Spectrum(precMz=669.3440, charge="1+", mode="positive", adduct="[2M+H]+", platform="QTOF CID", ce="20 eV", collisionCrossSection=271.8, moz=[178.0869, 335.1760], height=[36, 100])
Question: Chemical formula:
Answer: C21H22N2O2
Question: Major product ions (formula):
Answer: 335.1760 C21H23N2O2+; 178.0869 C10H12NO2+
Question: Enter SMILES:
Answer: CNC(=O)COc1ccc(CNCc2ccc3ccccc3c2)cc1
